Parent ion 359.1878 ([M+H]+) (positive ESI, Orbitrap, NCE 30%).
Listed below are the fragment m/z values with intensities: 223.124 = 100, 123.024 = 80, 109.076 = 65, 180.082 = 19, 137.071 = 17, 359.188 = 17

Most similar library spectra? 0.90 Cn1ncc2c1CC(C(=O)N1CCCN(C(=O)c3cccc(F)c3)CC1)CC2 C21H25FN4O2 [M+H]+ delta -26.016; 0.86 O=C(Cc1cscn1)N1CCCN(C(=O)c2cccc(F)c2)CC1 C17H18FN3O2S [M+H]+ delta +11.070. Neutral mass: 358.1805. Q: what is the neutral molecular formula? C19H23FN4O2. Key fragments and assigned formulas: 223.124 C12H16FN2O+, 180.082 C10H11FNO+, 137.071 C7H9N2O+, 123.024 C7H4FO+, 109.076 C6H9N2+. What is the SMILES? Cc1n[nH]c(C)c1CC(=O)N1CCCN(C(=O)c2ccc(F)cc2)CC1.
